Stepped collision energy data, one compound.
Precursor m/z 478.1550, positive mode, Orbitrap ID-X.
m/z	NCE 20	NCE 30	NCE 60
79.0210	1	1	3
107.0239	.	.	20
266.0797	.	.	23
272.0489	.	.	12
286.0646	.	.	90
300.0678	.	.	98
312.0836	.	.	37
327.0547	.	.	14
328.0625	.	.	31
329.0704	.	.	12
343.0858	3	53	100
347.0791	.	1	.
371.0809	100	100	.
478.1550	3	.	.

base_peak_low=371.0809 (C17H15N4O4S+); base_peak_high=343.0858 (C16H15N4O3S+)
- Precursor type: [M+H]+
- Formula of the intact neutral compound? C24H23N5O4S
- Enter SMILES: COc1ccccc1-c1nc(SCC(=O)Nc2ccccc2C)c2c(=O)n(C)c(=O)n(C)c2n1
